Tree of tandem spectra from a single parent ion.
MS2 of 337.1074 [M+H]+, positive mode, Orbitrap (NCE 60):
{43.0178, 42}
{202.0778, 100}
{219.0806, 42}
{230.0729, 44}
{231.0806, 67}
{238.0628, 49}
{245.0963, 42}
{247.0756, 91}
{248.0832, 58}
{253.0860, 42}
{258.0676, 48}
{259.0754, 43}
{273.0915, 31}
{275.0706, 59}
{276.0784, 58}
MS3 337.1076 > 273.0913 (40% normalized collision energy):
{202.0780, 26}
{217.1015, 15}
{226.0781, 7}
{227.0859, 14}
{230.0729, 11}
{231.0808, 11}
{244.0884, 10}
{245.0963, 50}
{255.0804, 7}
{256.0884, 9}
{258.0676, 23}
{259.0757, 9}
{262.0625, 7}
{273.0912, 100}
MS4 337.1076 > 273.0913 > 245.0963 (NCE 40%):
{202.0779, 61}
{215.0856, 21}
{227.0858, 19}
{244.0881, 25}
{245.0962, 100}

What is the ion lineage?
C20H17O5+ -(CH4O3)-> C19H13O2+ -(CO)-> C18H13O+
Candidate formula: C20H16O5
Based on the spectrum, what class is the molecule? Phenylpropanoids and polyketides / Angucyclines
Predicted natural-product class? Polyketides; Polycyclic aromatic polyketides
Identified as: 8-O-methyltetrangomycin
SMILES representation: COc1cccc2c1C(=O)c1ccc3c(c1C2=O)C(=O)CC(C)(O)C3
Family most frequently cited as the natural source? Streptomycetaceae
